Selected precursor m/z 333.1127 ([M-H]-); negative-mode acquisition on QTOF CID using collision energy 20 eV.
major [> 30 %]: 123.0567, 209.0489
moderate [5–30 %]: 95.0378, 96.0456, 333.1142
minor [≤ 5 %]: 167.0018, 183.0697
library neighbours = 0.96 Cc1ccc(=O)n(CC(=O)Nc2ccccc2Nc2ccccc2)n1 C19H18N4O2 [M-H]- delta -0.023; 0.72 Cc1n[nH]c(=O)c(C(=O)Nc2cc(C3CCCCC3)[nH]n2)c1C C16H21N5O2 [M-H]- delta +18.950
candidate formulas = C16H19ClN4O2 (+1.0 ppm), C15H24Cl2N2O2 (-4.5 ppm), C17H14N6O2 (+6.4 ppm), C9H24ClN4O5P (+8.1 ppm), C14H18ClF3N4 (+8.3 ppm); 76 CHNOPSFCl formulas within 10 ppm
formula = C16H19ClN4O2
smiles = CCCNc1ccc(Cl)cc1NC(=O)Cn1nc(C)ccc1=O
